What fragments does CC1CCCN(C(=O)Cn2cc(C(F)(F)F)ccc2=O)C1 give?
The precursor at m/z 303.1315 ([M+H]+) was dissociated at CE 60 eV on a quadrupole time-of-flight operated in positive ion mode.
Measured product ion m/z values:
**S [30-100%]** 148.038,146.022
**M [5-30%]** 128.032,101.021,100.113
**W [0-5%]** 176.032,126.016,98.041,83.086,79.042,78.034
CCS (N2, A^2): 163.8
